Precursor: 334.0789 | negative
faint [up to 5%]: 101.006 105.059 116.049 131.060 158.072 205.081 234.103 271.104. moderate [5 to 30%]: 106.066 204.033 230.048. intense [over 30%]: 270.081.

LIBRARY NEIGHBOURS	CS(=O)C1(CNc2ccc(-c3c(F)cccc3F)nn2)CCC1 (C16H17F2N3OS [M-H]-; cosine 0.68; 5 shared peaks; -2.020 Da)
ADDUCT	[M-H]-
FORMULA	C16H18ClN3OS
SMILES	c1(Cl)ccccc1-c1ccc(NCC2(S(C)=O)CCC2)nn1
INSTRUMENT	Bruker timsTOF Pro 2
COLLISION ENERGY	40 eV
CCS	183.9
